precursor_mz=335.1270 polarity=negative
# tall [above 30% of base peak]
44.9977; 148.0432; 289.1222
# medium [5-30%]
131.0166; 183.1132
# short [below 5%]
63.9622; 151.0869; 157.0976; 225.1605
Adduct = [M+HCOO]-
Formula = C12H22N2O4S
Fragments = 289.1222 C12H21N2O4S-; 183.1132 C9H15N2O2-; 157.0976 C7H13N2O2-; 148.0432 C5H10NO2S-; 131.0166 C5H7O2S-
Smiles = COC1(CNC(=O)N2CCS(=O)(=O)CC2C)CCC1
Instrument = Orbitrap ID-X
Collision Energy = 20% (normalized)
